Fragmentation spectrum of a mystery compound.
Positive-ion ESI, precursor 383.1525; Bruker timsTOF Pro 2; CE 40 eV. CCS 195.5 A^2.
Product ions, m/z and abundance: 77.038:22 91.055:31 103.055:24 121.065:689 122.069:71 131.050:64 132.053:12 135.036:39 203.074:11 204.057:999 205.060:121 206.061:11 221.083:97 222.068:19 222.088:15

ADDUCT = [M+H]+
NEUTRAL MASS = 382.1441
DIAGNOSTIC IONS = 91.055 = benzyl/tropylium, 77.038 = phenyl
FORMULA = C20H19FN4O3
SMILES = COC(=O)CC(NC(=O)c1nc(C)n(-c2ccc(F)cc2)n1)c1ccccc1
